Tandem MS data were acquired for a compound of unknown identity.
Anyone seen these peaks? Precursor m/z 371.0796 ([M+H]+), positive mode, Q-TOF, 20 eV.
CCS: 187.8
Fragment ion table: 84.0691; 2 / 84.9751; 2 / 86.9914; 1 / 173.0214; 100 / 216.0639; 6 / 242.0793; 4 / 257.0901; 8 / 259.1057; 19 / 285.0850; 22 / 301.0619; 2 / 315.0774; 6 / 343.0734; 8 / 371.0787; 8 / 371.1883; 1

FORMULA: C15H13F3N4O2S
SMILES: O=C(c1ccc(C(F)(F)F)cc1)N1CCN(C(=O)c2cnns2)CC1
